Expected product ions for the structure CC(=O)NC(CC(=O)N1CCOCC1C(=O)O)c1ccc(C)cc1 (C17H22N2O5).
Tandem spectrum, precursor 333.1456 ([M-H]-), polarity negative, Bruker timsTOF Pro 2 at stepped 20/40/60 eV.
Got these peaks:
strong (>30%): 333.147 128.072 130.051 161.061 220.097
medium (5-30%): 117.071 289.155 230.119
CCS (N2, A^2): 182.9
